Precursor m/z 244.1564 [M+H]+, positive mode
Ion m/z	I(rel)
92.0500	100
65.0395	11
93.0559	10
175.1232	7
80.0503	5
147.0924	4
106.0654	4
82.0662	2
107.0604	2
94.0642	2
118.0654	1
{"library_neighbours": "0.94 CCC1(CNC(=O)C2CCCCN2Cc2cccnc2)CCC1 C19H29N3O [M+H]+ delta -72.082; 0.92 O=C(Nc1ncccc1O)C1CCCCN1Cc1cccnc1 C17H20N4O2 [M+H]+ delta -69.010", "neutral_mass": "243.1484", "formula": "C13H17N5", "groups": "tertiary amine; pyridine; piperidine", "smiles": "c1cc(CN2CCCCC2c2nc[nH]n2)ccn1", "instrument": "Bruker timsTOF Pro 2", "collision_energy": "60 eV", "ccs": "155.9"}
